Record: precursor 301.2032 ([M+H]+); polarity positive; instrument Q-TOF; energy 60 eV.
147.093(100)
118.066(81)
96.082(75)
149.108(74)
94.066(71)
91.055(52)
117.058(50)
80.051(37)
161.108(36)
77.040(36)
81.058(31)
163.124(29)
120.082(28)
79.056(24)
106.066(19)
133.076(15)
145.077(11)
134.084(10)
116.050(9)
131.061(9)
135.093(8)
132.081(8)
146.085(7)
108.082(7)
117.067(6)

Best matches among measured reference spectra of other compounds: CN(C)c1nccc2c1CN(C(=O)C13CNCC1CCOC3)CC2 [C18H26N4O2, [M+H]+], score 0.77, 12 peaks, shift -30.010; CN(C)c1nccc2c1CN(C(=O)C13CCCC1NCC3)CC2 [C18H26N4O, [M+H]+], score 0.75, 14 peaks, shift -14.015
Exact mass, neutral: 300.1950
What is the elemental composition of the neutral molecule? C17H24N4O
Identify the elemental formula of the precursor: C17H25N4O+
What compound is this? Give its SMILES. C1CC2CNCC12C(=O)N1CCc2ccnc(N(C)C)c2C1
Putative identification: rac-7-[(1R,5R)-3-azabicyclo[3.2.0]heptane-1-carbonyl]-N,N-dimethyl-5,6,7,8-tetrahydro-2,7-naphthyridin-1-amine
